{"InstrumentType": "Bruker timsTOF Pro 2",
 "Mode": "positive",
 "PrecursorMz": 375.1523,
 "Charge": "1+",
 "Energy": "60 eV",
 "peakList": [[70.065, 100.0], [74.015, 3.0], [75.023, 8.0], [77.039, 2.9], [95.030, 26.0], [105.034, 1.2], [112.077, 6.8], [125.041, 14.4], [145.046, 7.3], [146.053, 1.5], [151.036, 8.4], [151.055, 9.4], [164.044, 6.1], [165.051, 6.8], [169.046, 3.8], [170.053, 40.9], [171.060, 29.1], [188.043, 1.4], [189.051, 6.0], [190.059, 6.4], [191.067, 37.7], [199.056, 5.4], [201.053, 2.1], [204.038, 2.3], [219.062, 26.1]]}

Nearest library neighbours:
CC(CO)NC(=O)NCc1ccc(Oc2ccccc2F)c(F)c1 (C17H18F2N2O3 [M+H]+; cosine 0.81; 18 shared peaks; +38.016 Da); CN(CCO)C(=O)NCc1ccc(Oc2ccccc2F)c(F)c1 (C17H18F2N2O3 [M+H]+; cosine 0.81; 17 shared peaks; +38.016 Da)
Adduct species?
[M+H]+
Monoisotopic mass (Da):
374.1442
Possible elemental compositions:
C20H20F2N2O3 (+2.2 ppm), C14H23ClN6O4 (-5.1 ppm), C16H29Cl2FO4 (+6.2 ppm), C19H28Cl2O3 (+9.3 ppm), C10H24ClFN8O2S (+9.3 ppm); 104 CHNOPSFCl formulas within 10 ppm
Elemental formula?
C20H20F2N2O3
What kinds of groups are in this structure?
amide; benzene ring; pyrrolidine; aryl fluoride
Which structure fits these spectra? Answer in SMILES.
CC(=O)N1CCCC1C(=O)NCc1ccc(Oc2ccccc2F)c(F)c1
